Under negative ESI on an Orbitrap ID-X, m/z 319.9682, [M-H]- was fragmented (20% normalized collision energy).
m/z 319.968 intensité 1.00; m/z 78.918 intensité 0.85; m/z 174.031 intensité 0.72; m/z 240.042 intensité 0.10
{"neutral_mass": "320.9749", "formula": "C12H8BrN3O3", "fragments": "240.042 C12H6N3O3-, 174.031 C8H4N3O2-, 78.918 Br-", "name": "5-bromo-N-(2-oxo-1,3-dihydrobenzimidazol-5-yl)furan-2-carboxamide", "smiles": "O=C(Nc1ccc2[nH]c(=O)[nH]c2c1)c1ccc(Br)o1"}
